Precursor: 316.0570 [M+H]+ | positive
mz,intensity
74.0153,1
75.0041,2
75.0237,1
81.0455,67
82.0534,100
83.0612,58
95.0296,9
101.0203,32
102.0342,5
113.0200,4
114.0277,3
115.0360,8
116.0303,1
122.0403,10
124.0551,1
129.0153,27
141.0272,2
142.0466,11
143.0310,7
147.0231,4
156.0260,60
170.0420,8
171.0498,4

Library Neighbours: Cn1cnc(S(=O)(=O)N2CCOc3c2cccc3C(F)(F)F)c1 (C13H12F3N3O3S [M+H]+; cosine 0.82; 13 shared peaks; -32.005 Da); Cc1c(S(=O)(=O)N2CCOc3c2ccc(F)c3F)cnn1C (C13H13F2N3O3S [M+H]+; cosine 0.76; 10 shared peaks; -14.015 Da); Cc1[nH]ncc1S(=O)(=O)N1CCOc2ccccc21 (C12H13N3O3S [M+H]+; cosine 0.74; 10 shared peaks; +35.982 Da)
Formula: C12H11F2N3O3S
Fragments: 156.0260 C7H4F2NO+; 129.0153 C6H3F2O+; 101.0203 C5H3F2+; 83.0612 C4H7N2+; 82.0534 C4H6N2+
Smiles: Cc1[nH]ncc1S(=O)(=O)N1CCOc2cc(F)c(F)cc21
Instrument: Bruker timsTOF Pro 2
Collision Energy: 60 eV
Ccs: 168.2
